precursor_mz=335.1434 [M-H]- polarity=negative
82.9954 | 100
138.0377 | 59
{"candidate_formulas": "C17H24N2O3S (-0.3 ppm), C16H26ClFO4 (+0.9 ppm), C10H21FN8O2S (+4.3 ppm); 24 CHNOPSFCl formulas within 5 ppm", "formula": "C17H24N2O3S", "fragments": "138.0377 C7H8NS-; 82.9954 C4H3S-", "groups": "amide; lactam; morpholine; thiophene", "smiles": "CC1CCCCC1NC(=O)C1COCC(=O)N1Cc1cccs1", "instrument": "Orbitrap ID-X", "collision_energy": "NCE 45%"}
